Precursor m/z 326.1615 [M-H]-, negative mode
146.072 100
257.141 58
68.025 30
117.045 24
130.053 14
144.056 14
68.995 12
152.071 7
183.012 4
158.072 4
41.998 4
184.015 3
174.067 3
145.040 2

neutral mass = 327.1695
candidate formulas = C17H21N5O2 (-2.3 ppm), C9H23ClFN9O (-3.2 ppm), C11H26ClN5O4 (+4.4 ppm); 14 CHNOPSFCl formulas within 5 ppm
formula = C17H21N5O2
precursor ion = C17H20N5O2-
groups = amide; benzene ring; piperidine
name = 1-acetyl-N-{[3-(1H-1,2,4-triazol-1-yl)phenyl]methyl}piperidine-2-carboxamide
smiles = CC(=O)N1CCCCC1C(=O)NCc1cccc(-n2cncn2)c1
instrument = Orbitrap ID-X
collision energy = NCE 60%
